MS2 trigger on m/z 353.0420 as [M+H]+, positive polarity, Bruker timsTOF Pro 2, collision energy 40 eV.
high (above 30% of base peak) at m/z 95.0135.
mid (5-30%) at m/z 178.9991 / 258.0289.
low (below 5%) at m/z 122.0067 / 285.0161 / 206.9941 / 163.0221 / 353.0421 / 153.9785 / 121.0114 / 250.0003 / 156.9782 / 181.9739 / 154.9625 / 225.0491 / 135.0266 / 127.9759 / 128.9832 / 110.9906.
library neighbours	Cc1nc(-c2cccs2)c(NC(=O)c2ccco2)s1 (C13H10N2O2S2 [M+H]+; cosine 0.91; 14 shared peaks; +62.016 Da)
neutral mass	352.0340
candidate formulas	C12H9ClF4N4O2 (-0.8 ppm), C18H12N2O2S2 (+2.0 ppm), C13H12F4N2OS2 (+5.7 ppm); 155 CHNOPSFCl formulas within 10 ppm
formula	C18H12N2O2S2
groups	amide, benzene ring, furan, thiophene, thiazole
smiles	O=C(Nc1sc(-c2ccccc2)nc1-c1cccs1)c1ccco1
name	N-[2-phenyl-4-(thiophen-2-yl)-1,3-thiazol-5-yl]furan-2-carboxamide
